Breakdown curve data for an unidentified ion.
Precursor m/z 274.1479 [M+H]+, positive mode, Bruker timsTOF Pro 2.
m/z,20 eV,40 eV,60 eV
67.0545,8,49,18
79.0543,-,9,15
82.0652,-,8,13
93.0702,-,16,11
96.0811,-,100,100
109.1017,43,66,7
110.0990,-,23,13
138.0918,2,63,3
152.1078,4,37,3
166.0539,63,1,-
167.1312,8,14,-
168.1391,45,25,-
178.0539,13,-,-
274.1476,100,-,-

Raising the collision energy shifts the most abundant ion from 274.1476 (C13H24NO3S+) to 96.0811 (C6H10N+).
{"fragments": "178.0539 C6H12NO3S+, 168.1391 C10H18NO+, 167.1312 C10H17NO+, 166.0539 C5H12NO3S+, 152.1078 C9H14NO+, 138.0918 C8H12NO+, 109.1017 C8H13+, 96.0811 C6H10N+", "formula": "C13H23NO3S", "smiles": "CC(C)S(=O)(=O)CC(=O)N1CCCC2CCCC21"}
